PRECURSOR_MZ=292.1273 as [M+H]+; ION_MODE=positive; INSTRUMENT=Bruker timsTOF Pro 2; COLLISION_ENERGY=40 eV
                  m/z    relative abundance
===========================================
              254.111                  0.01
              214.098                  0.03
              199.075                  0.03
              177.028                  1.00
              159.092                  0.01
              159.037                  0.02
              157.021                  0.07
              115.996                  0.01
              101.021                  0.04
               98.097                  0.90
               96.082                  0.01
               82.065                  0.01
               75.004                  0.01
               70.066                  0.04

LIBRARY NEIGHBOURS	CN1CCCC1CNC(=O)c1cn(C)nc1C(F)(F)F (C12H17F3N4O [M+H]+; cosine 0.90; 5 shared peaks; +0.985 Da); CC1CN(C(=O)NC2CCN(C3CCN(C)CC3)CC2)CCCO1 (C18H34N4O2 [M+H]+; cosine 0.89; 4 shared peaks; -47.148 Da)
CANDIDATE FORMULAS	C14H20ClF2NO (-0.4 ppm), C12H16F3N3O2 (+1.9 ppm), C9H17F4N3O3 (-2.0 ppm), C18H14FN3 (+9.8 ppm); 22 CHNOPSFCl formulas within 10 ppm
FORMULA	C12H16F3N3O2
FRAGMENTS	177.028 C6H4F3N2O+, 157.021 C6H3F2N2O+, 98.097 C6H12N+, 70.066 C4H8N+
SMILES	Cc1[nH]nc(C(F)(F)F)c1C(=O)N1CCCC(C)(O)C1
NAME	3-methyl-1-[5-methyl-3-(trifluoromethyl)-1H-pyrazole-4-carbonyl]piperidin-3-ol
